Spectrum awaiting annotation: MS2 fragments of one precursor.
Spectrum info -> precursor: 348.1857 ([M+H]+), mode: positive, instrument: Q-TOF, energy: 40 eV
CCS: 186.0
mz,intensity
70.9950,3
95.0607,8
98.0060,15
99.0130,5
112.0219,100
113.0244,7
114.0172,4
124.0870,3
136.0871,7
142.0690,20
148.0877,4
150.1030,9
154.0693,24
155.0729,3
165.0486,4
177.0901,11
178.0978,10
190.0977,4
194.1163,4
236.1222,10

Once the [M+H]+ adduct is accounted for, M = 348.1857 - 1.0073 = 347.1784 Da.
36 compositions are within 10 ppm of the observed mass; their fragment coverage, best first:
C14H26FN5O2S -2.0 ppm, 92%
C17H25N5OS +1.3 ppm, 91%
C15H30N3O2PS -3.5 ppm, 90%
Rather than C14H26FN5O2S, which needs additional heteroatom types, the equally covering C17H25N5OS is selected (+1.3 ppm, RDBE 8).
Product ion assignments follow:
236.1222 C12H18N3S+, loss of C5H8N2O
178.0978 C9H12N3O+, loss of C8H14N2S
177.0901 C9H11N3O+, loss of C8H15N2S
154.0693 C8H12NS+, loss of C9H14N4O
142.0690 C7H12NS+, loss of C10H14N4O
112.0219 C5H6NS+, loss of C12H20N4O
98.0060 C4H4NS+, loss of C13H22N4O
Give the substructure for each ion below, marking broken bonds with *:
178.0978 *C1CCC(=O)NC1c1cnn(C)c1
177.0901 *C1CCC(=O)NC1c1cnn(C)c1
154.0693 *Cc1cnc(CC(C)C)s1
142.0690 *c1cnc(CC(C)C)s1
Best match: CC(C)Cc1ncc(CNC2CCC(=O)NC2c2cnn(C)c2)s1 [C17H25N5OS]
